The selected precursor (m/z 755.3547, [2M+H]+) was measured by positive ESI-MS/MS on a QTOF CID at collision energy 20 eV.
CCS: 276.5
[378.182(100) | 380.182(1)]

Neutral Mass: 377.1739
Formula: C22H23N3O3
